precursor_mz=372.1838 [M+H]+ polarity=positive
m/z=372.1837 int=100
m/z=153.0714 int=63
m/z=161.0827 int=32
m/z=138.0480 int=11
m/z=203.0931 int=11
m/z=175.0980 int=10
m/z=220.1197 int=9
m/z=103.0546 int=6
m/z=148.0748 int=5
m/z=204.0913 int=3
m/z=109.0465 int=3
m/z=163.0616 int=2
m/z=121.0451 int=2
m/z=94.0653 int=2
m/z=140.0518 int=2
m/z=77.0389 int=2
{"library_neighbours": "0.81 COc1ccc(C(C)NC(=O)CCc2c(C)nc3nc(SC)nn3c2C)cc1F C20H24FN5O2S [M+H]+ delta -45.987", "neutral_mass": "371.1758", "formula": "C19H22FN5O2", "diagnostic_ions": "109.0465 = fluorobenzyl; 77.0389 = phenyl", "groups": "amide; methoxy; benzene ring; pyrimidine; aryl fluoride", "smiles": "COc1ccc(C(C)NC(=O)CCc2c(C)nc3ncnn3c2C)cc1F", "instrument": "Bruker timsTOF Pro 2", "collision_energy": "stepped 20/40/60 eV", "ccs": "173.4"}
